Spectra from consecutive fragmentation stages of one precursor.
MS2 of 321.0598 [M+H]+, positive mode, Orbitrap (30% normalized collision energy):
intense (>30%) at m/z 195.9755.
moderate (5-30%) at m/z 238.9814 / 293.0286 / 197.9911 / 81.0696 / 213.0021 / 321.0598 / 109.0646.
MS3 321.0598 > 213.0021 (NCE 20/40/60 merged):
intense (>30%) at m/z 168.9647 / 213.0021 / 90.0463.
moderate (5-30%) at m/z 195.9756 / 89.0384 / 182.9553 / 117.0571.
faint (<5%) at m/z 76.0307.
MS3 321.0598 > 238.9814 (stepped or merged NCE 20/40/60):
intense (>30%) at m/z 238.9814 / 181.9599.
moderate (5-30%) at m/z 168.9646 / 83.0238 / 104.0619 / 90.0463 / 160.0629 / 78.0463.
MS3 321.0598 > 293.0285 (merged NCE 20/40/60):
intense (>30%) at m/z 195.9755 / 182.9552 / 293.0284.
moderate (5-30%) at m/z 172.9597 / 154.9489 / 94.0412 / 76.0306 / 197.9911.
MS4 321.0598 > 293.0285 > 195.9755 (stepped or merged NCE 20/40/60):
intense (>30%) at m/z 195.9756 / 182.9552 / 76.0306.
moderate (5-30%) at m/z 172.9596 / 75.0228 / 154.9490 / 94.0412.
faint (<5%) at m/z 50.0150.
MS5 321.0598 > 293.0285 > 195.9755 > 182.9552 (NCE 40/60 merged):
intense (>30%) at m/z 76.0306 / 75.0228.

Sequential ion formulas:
C15H18BrN2O+ -(C7H8O)-> C8H10BrN2+
C15H18BrN2O+ -(C6H10)-> C9H8BrN2O+
C15H18BrN2O+ -(C2H4)-> C13H14BrN2O+ -(C5H7NO)-> C8H7BrN+
- Predicted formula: C15H17BrN2O
- Candidate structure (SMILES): CC(=NNC(=O)C1CC12CCC2)c1ccc(Br)cc1
